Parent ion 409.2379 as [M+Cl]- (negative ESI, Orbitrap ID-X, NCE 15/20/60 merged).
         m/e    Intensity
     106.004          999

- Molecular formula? C21H34N4O2
- What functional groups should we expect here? tertiary amine; nitrile; morpholine
- Inferred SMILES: CCCCC1CCC(c2nc(C#N)c(NCCCN3CCOCC3)o2)CC1
